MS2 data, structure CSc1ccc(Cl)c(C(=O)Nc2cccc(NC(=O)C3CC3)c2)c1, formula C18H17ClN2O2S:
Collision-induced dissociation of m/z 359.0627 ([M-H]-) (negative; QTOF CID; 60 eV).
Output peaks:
133.041|999
201.067|170
159.020|57
267.020|27
212.016|25
199.054|20
CCS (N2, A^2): 192.0
